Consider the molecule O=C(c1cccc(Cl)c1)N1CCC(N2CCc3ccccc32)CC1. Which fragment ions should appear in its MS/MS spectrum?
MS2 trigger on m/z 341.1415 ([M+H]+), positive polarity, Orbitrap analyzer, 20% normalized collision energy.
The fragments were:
s (> 30 %) | 132.081 [C9H10N+], 222.068 [C12H13ClNO+], 341.141 [C20H22ClN2O+]
m (5–30 %) | 120.081 [C8H10N+], 138.995 [C7H4ClO+]
w (≤ 5 %) | 158.096 [C11H12N+], 201.139 [C13H17N2+]
